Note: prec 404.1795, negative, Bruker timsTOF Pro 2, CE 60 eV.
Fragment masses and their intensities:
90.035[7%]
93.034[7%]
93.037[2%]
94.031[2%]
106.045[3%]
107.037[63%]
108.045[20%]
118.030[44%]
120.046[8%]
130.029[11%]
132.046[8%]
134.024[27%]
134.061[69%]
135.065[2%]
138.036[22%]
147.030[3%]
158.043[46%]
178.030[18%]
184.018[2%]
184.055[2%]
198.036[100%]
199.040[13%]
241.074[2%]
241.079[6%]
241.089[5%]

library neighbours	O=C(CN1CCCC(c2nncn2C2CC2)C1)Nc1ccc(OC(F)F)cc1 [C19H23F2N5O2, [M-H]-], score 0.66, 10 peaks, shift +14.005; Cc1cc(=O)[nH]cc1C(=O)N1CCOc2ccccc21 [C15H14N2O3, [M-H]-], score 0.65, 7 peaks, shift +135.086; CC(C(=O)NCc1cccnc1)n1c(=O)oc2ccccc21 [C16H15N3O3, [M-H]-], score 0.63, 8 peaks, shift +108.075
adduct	[M-H]-
candidate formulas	C21H25F2N3O3 (+0.9 ppm), C14H31NO12 (+5.3 ppm), C14H28N7O5P (-5.4 ppm), C15H34Cl2FN5S (-7.0 ppm), C11H29FN7O6P (-8.2 ppm); 102 CHNOPSFCl formulas within 10 ppm
formula	C21H25F2N3O3
name	N-[4-(difluoromethoxy)phenyl]-2-[4-(2-ethoxyphenyl)piperazin-1-yl]acetamide
smiles	CCOc1ccccc1N1CCN(CC(=O)Nc2ccc(OC(F)F)cc2)CC1
